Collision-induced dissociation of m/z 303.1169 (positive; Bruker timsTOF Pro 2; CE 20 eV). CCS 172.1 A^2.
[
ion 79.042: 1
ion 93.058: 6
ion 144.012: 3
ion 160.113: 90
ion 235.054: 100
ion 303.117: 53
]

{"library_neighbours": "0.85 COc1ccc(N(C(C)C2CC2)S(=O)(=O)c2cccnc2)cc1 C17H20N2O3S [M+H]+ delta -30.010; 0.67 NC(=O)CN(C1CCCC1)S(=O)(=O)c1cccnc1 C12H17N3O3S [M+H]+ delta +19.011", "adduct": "[M+H]+", "formula": "C16H18N2O2S", "fragments": "235.054 C11H11N2O2S+, 160.113 C11H14N+, 93.058 C6H7N+", "rdbe": "9", "smiles": "O=S(=O)(c1cccnc1)N(c1ccccc1)C1CCCC1", "name": "N-cyclopentyl-N-phenylpyridine-3-sulfonamide"}
